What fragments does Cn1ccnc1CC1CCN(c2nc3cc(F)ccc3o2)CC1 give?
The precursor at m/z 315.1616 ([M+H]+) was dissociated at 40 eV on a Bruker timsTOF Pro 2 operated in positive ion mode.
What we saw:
minor: 148.1000 133.0767 | intermediate: 315.1612 135.0920 109.0763 96.0683 95.0603 | dominant: 163.1237
